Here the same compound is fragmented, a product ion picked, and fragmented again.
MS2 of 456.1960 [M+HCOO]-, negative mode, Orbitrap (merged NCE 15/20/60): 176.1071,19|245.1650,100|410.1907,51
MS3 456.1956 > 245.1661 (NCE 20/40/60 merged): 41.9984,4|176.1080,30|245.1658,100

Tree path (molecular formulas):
C24H30N3O4S- -(C9H9NO3S)-> C15H21N2O-
FORMULA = C23H29N3O2S
NAME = 3-METHYL-N3-[(4-METHYLPHENYL)METHYL]-N1-[3-(METHYLSULFANYL)PHENYL]PIPERIDINE-1,3-DICARBOXAMIDE
SMILES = CSc1cccc(NC(=O)N2CCCC(C)(C(=O)NCc3ccc(C)cc3)C2)c1
